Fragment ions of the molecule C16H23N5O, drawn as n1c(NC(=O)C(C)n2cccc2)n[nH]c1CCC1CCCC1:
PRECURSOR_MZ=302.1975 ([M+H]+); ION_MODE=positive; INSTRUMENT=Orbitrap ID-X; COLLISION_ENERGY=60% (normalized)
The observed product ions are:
(94.065, 100)
(181.144, 15)
(207.160, 13)
(69.033, 10)
(97.076, 7)
